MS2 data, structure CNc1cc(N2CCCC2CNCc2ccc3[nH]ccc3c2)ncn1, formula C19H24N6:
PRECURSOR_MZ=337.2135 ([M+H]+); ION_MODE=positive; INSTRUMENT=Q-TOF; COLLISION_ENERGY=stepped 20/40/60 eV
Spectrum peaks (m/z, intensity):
abundant at m/z 130.066 [C9H8N+] 208.157 [C10H18N5+] 191.130 [C10H15N4+].
less abundant at m/z 337.214 [C19H25N6+].
low abundance at m/z 103.055 163.099 [C8H11N4+] 77.039 [C6H5+].
Collision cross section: 182.9
